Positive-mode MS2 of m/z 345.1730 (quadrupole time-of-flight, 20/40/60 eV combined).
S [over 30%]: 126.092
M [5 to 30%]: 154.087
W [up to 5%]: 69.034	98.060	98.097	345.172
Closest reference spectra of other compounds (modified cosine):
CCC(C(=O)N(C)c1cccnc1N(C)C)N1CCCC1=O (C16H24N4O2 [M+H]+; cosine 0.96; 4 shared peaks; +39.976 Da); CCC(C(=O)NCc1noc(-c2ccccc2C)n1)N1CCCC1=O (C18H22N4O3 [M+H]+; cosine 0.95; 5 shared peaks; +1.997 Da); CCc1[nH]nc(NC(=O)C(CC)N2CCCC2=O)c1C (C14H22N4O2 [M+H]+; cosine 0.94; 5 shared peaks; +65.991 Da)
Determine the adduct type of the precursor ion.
[M+H]+
Formulas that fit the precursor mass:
C19H25N2O2P (+1.0 ppm), C18H21FN4O2 (+2.5 ppm), C17H26ClFN2O2 (-2.8 ppm), C12H26ClFN4O4 (+8.9 ppm); 54 CHNOPSFCl formulas within 10 ppm
Chemical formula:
C18H21FN4O2
Give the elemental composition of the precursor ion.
C18H22FN4O2+
Annotate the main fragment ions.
154.087 C8H12NO2+; 126.092 C7H12NO+; 98.097 C6H12N+; 69.034 C4H5O+
Identified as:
N-[3-fluoro-4-(4-methyl-1H-pyrazol-1-yl)phenyl]-2-(2-oxopyrrolidin-1-yl)butanamide
In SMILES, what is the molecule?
CCC(C(=O)Nc1ccc(-n2cc(C)cn2)c(F)c1)N1CCCC1=O
